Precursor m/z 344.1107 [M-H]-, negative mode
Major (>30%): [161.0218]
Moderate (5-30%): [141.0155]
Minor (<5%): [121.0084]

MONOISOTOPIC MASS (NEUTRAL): 345.1188
Best-fit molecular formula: C16H18F3NO4
Major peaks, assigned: 161.0218 C7H4F3O-, 141.0155 C7H3F2O-
Annotated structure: CC(Oc1ccccc1C(F)(F)F)C(=O)N1CCCC(C(=O)O)C1
Instrument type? Bruker timsTOF Pro 2
Energy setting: 60 eV
CCS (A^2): 263.8
